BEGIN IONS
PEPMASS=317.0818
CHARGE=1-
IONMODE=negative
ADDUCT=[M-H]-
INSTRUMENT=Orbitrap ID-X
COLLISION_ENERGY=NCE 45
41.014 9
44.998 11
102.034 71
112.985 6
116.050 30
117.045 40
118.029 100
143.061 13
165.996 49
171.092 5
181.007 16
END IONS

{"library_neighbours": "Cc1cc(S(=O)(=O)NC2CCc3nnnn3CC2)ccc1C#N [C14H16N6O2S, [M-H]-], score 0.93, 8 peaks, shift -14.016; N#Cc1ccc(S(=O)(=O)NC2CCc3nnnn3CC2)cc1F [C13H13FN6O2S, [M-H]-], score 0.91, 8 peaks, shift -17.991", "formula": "C13H14N6O2S", "smiles": "N#Cc1ccc(S(=O)(=O)NC2CCc3nnnn3CC2)cc1"}
